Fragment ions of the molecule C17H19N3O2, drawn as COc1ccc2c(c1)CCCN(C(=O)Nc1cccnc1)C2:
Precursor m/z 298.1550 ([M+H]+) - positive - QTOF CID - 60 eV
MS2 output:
- Low abundance, <5%: 94.030 [C5H4NO+], 105.071 [C8H9+], 103.055 [C8H7+], 79.055 [C6H7+]
- Less abundant, 5-30%: 135.081 [C9H11O+], 78.035 [C5H4N+], 91.055 [C7H7+], 93.045 [C5H5N2+]
- Abundant, >30%: 121.040 [C6H5N2O+]
CCS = 174.3
